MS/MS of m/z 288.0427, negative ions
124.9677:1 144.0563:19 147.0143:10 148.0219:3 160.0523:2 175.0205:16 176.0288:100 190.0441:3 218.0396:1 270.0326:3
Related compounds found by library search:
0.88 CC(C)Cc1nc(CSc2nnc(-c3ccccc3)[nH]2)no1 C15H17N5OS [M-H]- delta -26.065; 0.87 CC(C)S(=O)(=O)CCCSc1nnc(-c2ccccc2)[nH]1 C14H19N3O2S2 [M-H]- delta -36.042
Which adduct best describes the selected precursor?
[M-H]-
Molecular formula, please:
C11H10F3N3OS
Peak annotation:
190.0441 C9H8N3S-, 176.0288 C8H6N3S-, 144.0563 C8H6N3-
Can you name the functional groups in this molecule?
alcohol; thioether; benzene ring; trifluoromethyl
Annotation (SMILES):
OC(CSc1nnc(-c2ccccc2)[nH]1)C(F)(F)F
Identify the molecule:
1,1,1-trifluoro-3-[(5-phenyl-4H-1,2,4-triazol-3-yl)sulfanyl]propan-2-ol
Instrument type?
Bruker timsTOF Pro 2
Energy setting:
40 eV
CCS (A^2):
157.1
